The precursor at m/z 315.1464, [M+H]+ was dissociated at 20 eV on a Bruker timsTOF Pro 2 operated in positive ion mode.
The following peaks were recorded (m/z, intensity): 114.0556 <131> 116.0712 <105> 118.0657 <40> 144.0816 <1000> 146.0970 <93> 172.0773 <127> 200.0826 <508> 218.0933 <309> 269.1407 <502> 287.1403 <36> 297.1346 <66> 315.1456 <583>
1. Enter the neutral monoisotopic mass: 314.1379
2. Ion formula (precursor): C16H19N4O3+
3. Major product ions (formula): 269.1407 C15H17N4O+, 200.0826 C11H10N3O+, 114.0556 C5H8NO2+
4. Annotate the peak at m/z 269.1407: C15H17N4O+
5. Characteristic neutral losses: CH2O2 (formic acid (or H2O + CO)) to 269.1407
6. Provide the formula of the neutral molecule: C16H18N4O3
7. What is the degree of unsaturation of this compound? 10
8. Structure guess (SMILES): Cc1c(CC(=O)N(CC(=O)O)C2CC2)nnn1-c1ccccc1
